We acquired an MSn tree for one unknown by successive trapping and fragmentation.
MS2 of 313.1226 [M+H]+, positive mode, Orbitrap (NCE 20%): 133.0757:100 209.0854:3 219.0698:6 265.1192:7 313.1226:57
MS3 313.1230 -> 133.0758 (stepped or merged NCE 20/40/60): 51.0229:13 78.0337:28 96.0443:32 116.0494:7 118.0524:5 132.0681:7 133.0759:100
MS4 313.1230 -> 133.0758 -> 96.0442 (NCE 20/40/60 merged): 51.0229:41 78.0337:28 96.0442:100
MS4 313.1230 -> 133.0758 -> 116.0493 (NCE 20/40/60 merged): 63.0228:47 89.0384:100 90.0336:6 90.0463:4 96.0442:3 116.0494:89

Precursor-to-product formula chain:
C15H17N6S+ -(C7H8N4S)-> C8H9N2+ -(H3N)-> C8H6N+
{"formula": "C15H16N6S", "smiles": "CSc1ncc(C#N)c(N(C)C2CN(c3ccccn3)C2)n1"}
